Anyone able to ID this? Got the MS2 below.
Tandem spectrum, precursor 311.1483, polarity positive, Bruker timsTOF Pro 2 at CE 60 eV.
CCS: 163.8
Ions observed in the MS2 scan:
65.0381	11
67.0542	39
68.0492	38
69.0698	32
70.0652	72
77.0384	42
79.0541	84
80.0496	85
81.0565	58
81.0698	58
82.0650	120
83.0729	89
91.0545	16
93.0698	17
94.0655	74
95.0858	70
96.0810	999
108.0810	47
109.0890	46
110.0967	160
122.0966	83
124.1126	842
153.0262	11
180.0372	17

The [M+H]+ assignment implies a neutral mass of 311.1483 - 1.0073 = 310.1410 Da.
Accurate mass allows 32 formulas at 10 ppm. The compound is C15H17F3N4 (+1.6 ppm, 8 rings plus double bonds).
Subformula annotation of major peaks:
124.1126 C8H14N+, loss of C7H4F3N3
110.0967 C7H12N+, loss of C8H6F3N3
96.0810 C6H10N+, loss of C9H8F3N3
83.0729 C5H9N+, loss of C10H9F3N3
82.0650 C5H8N+, loss of C10H10F3N3
Substructure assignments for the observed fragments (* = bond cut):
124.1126 *CC12CCCN1CCC2
110.0967 *C12CCCN1CCC2
Final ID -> N#Cc1ccc(C(F)(F)F)nc1NCC12CCCN1CCC2 | C15H17F3N4
